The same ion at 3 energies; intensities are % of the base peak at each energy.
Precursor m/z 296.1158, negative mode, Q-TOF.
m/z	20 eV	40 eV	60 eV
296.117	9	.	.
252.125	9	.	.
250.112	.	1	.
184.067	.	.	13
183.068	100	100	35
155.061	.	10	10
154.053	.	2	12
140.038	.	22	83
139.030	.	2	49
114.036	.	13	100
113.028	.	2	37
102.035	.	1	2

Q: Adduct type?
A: [M-H]-
Q: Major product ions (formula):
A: 183.068 C10H7N4-
Q: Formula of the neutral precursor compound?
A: C15H15N5O2
Q: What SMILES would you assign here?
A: Cc1nnc2c3ccccc3c(N3CCCC3C(=O)O)nn12
Q: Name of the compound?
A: (2R)-1-{3-methyl-[1,2,4]triazolo[3,4-a]phthalazin-6-yl}pyrrolidine-2-carboxylic acid
